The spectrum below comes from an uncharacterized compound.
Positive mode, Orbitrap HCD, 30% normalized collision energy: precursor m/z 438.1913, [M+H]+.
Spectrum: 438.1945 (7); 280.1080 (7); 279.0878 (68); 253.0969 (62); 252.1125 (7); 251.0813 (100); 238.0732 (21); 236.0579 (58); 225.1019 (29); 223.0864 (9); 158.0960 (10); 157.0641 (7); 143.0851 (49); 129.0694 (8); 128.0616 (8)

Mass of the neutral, [M+H]+ basis: 438.1913 - 1.0073 = 437.1840 Da
5 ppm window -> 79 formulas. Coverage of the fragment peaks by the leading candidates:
C23H27ClF3N3 -1.2 ppm, 83%
C26H23N5O2 -2.6 ppm, 100%
C19H28N5O5P +2.8 ppm, 76%
Record: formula C26H23N5O2; mass accuracy -2.6 ppm; RDBE 18; chosen by fragment support.
Product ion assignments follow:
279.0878 C15H11N4O2+, loss of C11H13N
158.0960 C11H12N+, loss of C15H12N4O2
143.0851 C11H11+, loss of C15H13N5O2
129.0694 C10H9+, loss of C16H15N5O2
128.0616 C10H8+, loss of C16H16N5O2
Parts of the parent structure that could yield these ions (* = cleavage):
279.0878 *C(=O)c1nnn(-c2ccccc2OC)c1-c1ccccn1
158.0960 *N1CC=C(c2ccccc2)CC1
143.0851 *CC=C(CC*)c1ccccc1
These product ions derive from c1ccccc1C1=CCN(C(=O)c2nnn(-c3ccccc3OC)c2-c2ccccn2)CC1, molecular formula C26H23N5O2.
